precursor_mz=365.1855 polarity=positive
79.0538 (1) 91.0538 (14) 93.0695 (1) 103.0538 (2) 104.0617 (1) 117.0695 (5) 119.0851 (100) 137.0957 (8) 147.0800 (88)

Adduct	[M+H]+
Formula	C22H24N2O3
Smiles	COC(=O)C(Cc1c[nH]c2ccccc12)NC(=O)c1c(C)cc(C)cc1C
Instrument	Orbitrap ID-X
Collision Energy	60% (normalized)
